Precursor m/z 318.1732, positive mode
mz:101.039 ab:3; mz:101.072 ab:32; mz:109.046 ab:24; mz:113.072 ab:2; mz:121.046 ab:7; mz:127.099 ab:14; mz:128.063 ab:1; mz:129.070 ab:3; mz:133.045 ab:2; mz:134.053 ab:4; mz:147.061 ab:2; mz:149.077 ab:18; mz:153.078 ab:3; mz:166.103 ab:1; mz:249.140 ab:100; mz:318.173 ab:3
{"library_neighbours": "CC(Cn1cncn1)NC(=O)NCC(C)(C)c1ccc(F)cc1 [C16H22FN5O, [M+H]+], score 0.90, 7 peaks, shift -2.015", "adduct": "[M+H]+", "candidate_formulas": "C15H27NO4S (-0.5 ppm), C16H20FN5O (+2.3 ppm), C11H20F5N5 (+6.4 ppm), C9H25FN5O4P (+9.8 ppm); 23 CHNOPSFCl formulas within 10 ppm", "formula": "C16H20FN5O", "fragments": "249.140 C14H18FN2O+, 149.077 C10H10F+, 127.099 C5H11N4+, 109.046 C7H6F+, 101.072 C4H9N2O+", "groups": "urea, benzene ring, aryl fluoride", "name": "3-{[1-(3-fluorophenyl)cyclopropyl]methyl}-1-[1-(1H-1,2,4-triazol-1-yl)propan-2-yl]urea", "smiles": "CC(Cn1cncn1)NC(=O)NCC1(c2cccc(F)c2)CC1", "instrument": "Bruker timsTOF Pro 2", "collision_energy": "stepped 20/40/60 eV", "ccs": "168.7"}
